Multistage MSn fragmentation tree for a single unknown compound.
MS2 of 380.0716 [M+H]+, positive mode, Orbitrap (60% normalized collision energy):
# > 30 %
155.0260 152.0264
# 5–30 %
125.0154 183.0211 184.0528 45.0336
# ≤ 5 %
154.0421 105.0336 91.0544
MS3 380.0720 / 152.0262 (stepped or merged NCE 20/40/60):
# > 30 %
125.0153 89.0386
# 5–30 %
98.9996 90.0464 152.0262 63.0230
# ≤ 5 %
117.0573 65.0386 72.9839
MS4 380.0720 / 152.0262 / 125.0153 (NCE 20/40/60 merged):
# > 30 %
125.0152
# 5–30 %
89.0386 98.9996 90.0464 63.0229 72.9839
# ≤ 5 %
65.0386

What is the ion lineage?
C18H19ClNO4S+, minus C10H12O4S gives C8H7ClN+, minus CHN gives C7H6Cl+
Elemental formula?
C18H18ClNO4S
SMILES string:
COC(=O)C(c1ccccc1Cl)N1CCc2sc(OC(C)=O)cc2C1
Assigned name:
vicagrel
